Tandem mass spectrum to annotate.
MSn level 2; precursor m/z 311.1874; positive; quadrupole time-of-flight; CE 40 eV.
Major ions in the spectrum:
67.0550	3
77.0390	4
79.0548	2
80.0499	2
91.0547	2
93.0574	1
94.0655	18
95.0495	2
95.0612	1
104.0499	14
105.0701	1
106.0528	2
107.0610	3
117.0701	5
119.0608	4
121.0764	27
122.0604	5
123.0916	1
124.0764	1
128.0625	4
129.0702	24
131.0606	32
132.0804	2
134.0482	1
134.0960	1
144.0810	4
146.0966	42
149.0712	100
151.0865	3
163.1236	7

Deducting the [M+H]+ adduct from the precursor gives 311.1874 - 1.0073 = 310.1801 Da.
10 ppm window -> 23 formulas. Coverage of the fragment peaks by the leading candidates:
C15H23FN4O2 -1.2 ppm, 99%
C18H22N4O +2.5 ppm, 98%
C16H27N2O2P -2.9 ppm, 98%
C15H26N4OS -8.4 ppm, 98%
Coverage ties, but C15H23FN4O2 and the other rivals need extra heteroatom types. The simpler C18H22N4O is right (+2.5 ppm; RDBE 10).
Can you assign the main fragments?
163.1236 C10H15N2+, loss of C8H8N2O
149.0712 C8H9N2O+, loss of C10H14N2
146.0966 C10H12N+, loss of C8H11N3O
131.0606 C8H7N2+, loss of C10H16N2O
129.0702 C10H9+, loss of C8H14N4O
121.0764 C7H9N2+, loss of C11H14N2O
119.0608 C7H7N2+, loss of C11H16N2O
117.0701 C9H9+, loss of C9H14N4O
104.0499 C7H6N+, loss of C11H17N3O
Structural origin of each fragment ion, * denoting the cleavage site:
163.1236 *N1CC(N)C(c2ccccc2)C1
149.0712 *C(=O)c1cncnc1C(C)C
121.0764 *c1cncnc1C(C)C
119.0608 *c1cncnc1C(C)C
The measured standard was (3S,4R)-4-phenyl-1-[4-(propan-2-yl)pyrimidine-5-carbonyl]pyrrolidin-3-amine (C18H22N4O), SMILES CC(C)c1ncncc1C(=O)N1CC(N)C(c2ccccc2)C1.
